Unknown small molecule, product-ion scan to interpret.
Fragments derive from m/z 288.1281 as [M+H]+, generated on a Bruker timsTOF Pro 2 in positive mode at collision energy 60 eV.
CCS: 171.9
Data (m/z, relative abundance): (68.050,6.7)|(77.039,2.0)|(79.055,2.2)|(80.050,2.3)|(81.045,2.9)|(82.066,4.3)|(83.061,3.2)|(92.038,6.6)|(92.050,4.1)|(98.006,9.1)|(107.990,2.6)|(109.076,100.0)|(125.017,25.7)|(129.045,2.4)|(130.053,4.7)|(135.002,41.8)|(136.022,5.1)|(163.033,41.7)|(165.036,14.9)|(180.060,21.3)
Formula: C14H17N5S
Smiles: CCc1nc(NCc2[nH]nc(C)c2C)c2ccsc2n1
